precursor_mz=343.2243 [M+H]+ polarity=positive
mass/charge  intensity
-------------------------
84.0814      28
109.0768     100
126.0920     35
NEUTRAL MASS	342.2168
CANDIDATE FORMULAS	C18H26N6O (+0.6 ppm), C17H31ClN4O (-4.7 ppm), C20H32F2S (-6.6 ppm); 27 CHNOPSFCl formulas within 10 ppm
FORMULA	C18H26N6O
PRECURSOR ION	C18H27N6O+
GROUPS	amide; pyrrolidine; pyrazole
SMILES	C(=O)(CCc1c(C)n[nH]c1C)N1CCCC1Cn1cc(C2CC2)nn1
INSTRUMENT	Bruker timsTOF Pro 2
COLLISION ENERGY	60 eV
CCS	176.0
